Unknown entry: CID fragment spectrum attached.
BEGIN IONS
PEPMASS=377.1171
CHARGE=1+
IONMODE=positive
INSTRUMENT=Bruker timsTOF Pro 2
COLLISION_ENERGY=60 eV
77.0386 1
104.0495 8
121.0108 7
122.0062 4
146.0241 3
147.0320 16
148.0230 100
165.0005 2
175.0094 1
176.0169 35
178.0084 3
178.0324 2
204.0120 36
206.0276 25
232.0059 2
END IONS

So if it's [M+H]+, the molecule itself is 377.1171 - 1.0073 = 376.1098 Da.
Searched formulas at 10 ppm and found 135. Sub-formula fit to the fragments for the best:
C11H20N8O3S2 -0.4 ppm, 99%
C18H20N2O5S +1.4 ppm, 100%
C15H21FN2O6S -1.6 ppm, 99%
C19H16N6OS -2.1 ppm, 99%
C11H18ClFN10S -2.9 ppm, 99%
Selected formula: C18H20N2O5S (error +1.4 ppm, RDBE 10).
Explaining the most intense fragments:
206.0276 C10H8NO2S+, loss of C8H13NO3
204.0120 C10H6NO2S+, loss of C8H15NO3
176.0169 C9H6NOS+, loss of C9H15NO4
104.0495 C7H6N+, loss of C11H15NO5S
For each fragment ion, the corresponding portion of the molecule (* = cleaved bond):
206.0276 *c1cnc(-c2ccc3c(c2)OCO3)s1
204.0120 *c1cnc(-c2ccc3c(c2)OCO3)s1
With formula C18H20N2O5S, the structure that explains the spectrum is O=C(NCC1(CO)CCOCC1)c1cnc(-c2ccc3c(c2)OCO3)s1.
